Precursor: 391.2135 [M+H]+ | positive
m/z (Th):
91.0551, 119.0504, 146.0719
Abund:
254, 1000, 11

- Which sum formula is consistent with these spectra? C23H26N4O2
- Substructures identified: amide, nitrile, benzene ring, pyridine, piperidine
- Which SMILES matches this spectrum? Cc1cccc(C(=O)N2CCC(C3OCCC3Nc3ccc(C#N)cn3)CC2)c1
- Proper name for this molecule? rac-6-{[(2R,3S)-2-[1-(3-methylbenzoyl)piperidin-4-yl]oxolan-3-yl]amino}pyridine-3-carbonitrile
- Which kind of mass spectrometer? Bruker timsTOF Pro 2
- Collision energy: 40 eV
- Collision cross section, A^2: 198.7
